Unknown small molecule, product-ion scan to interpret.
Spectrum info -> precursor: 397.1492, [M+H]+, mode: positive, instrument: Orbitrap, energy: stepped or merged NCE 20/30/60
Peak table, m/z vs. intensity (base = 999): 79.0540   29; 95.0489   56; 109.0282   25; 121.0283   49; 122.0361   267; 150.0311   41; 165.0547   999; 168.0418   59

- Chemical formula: C18H19F3N4O3
- Structural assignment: COc1cccc(C(=O)N2CCN(c3ccc(C(F)(F)F)nn3)CC2)c1OC
